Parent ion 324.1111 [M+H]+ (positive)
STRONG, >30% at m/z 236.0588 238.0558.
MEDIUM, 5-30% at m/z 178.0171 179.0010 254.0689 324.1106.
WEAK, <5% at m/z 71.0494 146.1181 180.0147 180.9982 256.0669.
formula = C15H18ClN3O3
fragments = 254.0689 C11H13ClN3O2+, 236.0588 C11H11ClN3O+, 179.0010 C8H4ClN2O+, 178.0171 C8H5ClN3+
name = 5-chloro-N-[1-(oxolan-3-yloxy)propan-2-yl]-1H-indazole-3-carboxamide
smiles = CC(COC1CCOC1)NC(=O)c1n[nH]c2ccc(Cl)cc12
instrument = Bruker timsTOF Pro 2
collision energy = 20 eV
ccs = 173.6
